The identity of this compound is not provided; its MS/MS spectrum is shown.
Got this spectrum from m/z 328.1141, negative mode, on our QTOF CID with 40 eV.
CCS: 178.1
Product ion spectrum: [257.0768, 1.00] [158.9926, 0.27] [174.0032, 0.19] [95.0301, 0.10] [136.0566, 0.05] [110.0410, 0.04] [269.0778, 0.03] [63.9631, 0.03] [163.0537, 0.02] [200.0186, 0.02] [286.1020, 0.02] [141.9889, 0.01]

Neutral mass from [M-H]-: 328.1141 + 1.0073 = 329.1214 Da.
Mass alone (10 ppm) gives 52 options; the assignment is C14H20FN3O3S, error +1.3 ppm, RDBE 6.
Reading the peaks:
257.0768 C11H14FN2O2S-, loss of C3H5NO
174.0032 C6H5FNO2S-, loss of C8H14N2O
158.9926 C6H4FO2S-, loss of C8H15N3O
95.0301 C6H4F-, loss of C8H15N3O3S
Correct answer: NC(=O)CCN1CCC(NS(=O)(=O)c2ccc(F)cc2)CC1 with formula C14H20FN3O3S
Positional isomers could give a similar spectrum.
